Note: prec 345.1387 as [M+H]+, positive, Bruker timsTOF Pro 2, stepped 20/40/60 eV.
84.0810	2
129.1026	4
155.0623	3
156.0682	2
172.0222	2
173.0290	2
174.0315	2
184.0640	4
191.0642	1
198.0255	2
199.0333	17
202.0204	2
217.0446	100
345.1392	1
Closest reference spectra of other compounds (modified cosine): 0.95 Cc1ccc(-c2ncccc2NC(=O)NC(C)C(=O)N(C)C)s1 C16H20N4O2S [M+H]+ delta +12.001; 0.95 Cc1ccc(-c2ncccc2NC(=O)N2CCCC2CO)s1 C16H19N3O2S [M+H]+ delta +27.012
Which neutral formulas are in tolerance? C17H20N4O2S (+2.1 ppm), C16H25ClN2O2S (-3.2 ppm), C11H22F2N4O4S (-4.5 ppm), C9H18F6N4O3 (+9.0 ppm), C16H19F3N2O3 (-9.7 ppm); 74 CHNOPSFCl formulas within 10 ppm
Empirical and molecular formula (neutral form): C17H20N4O2S
What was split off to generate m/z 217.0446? C6H12N2O
Propose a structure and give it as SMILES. Cc1cc(-c2ncccc2NC(=O)NC2C(=O)NCCC2C)cs1
